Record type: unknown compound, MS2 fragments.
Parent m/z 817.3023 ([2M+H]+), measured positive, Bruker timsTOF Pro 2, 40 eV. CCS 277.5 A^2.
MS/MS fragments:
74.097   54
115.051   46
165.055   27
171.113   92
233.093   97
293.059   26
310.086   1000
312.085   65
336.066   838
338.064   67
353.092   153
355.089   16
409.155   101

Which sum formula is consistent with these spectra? C18H24N4O5S
Can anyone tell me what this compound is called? 3-tert-butyl-1-(2-{[5-(3,5-dimethoxyphenyl)-1,3,4-oxadiazol-2-yl]sulfanyl}propanoyl)urea
Candidate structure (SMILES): CC(C)(C)NC(=O)NC(=O)C(C)Sc1nnc(-c2cc(OC)cc(OC)c2)o1
